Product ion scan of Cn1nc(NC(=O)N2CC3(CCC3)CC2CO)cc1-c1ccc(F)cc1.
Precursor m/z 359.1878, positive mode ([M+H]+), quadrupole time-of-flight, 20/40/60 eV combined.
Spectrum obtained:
m/z 192.0942 | 100.0 C10H11FN3+ / 359.1887 | 91.8 C19H24FN4O2+ / 218.0735 | 90.4 C11H9FN3O+ / 142.1233 | 50.5 C8H16NO+ / 79.0551 | 7.2 / 168.1025 | 6.5 C9H14NO2+ / 148.0568 | 6.4 / 135.0491 | 5.1 / 124.1128 | 5.1 C8H14N+ / 81.0705 | 5.1 C6H9+ / 150.0691 | 4.4.
CCS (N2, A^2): 189.8
